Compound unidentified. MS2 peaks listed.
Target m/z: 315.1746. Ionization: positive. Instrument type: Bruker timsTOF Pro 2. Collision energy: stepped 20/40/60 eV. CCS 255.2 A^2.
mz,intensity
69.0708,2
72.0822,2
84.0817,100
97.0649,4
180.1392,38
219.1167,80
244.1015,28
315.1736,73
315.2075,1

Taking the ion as [M+H]+, the neutral mass is 315.1746 - 1.0073 = 314.1673 Da.
formula_candidates=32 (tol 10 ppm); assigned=C15H26N2O3S; error=+2.9 ppm; rdbe=4
Breaking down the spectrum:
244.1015 C11H18NO3S+, loss of pyrrolidine (C4H9N)
219.1167 C9H19N2O2S+, loss of C6H8O
180.1392 C11H18NO+, loss of C4H9NO2S
97.0649 C6H9O+, loss of C9H18N2O2S
84.0817 C5H10N+, loss of C10H17NO3S; tetrahydropyridinium (piperidine type)
Substructure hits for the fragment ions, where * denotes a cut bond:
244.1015 *S(=O)(=O)C1CCCN(C(=O)C2CCCC2)C1
219.1167 *N1CCCC(S(=O)(=O)N2CCCC2)C1
180.1392 *C1CCCN(C(=O)C2CCCC2)C1
97.0649 *C(=O)C1CCCC1
The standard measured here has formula C15H26N2O3S and structure O=C(C1CCCC1)N1CCCC(S(=O)(=O)N2CCCC2)C1.
